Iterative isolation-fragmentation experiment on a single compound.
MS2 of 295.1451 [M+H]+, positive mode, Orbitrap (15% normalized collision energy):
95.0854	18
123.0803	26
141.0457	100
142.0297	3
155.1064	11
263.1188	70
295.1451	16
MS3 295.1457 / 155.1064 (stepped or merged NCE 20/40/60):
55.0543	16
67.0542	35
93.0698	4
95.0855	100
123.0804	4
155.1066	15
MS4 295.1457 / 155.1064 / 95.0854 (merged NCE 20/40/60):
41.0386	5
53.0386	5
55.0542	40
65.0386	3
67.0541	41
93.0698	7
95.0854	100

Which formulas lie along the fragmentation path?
C15H20FN2O3+, minus C6H5FN2O gives C9H15O2+, minus C2H4O2 gives C7H11+
1. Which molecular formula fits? C15H19FN2O3
2. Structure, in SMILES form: COC(=O)C1CCCCC1(C)NC(=O)c1ccc(F)cn1
